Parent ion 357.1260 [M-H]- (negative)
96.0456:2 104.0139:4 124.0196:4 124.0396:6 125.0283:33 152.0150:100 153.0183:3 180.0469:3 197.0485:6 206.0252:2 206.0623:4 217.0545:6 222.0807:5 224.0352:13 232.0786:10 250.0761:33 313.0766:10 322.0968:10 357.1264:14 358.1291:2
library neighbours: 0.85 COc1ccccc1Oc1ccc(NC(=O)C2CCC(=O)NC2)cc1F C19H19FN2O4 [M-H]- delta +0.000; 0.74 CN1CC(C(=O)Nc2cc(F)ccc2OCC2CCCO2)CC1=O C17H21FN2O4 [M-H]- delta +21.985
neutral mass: 358.1329
candidate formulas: C19H25ClF2S (-0.2 ppm), C19H19FN2O4 (+1.1 ppm), C8H20F5N6O2P (+7.6 ppm); 93 CHNOPSFCl formulas within 10 ppm
formula: C19H19FN2O4
precursor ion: C19H18FN2O4-
fragments: 322.0968 C18H14N2O4-; 313.0766 C17H12FNO4-; 250.0761 C12H11FN2O3-; 232.0786 C13H11FNO2-; 224.0352 C13H6NO3-; 197.0485 C12H7NO2-; 152.0150 C7H3FNO2-; 125.0283 C6H4FNO-
smiles: O=C(Nc1ccc(Oc2ccccc2OC)c(F)c1)C1CCNC(=O)C1
instrument: Bruker timsTOF Pro 2
collision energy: 40 eV
ccs: 193.4
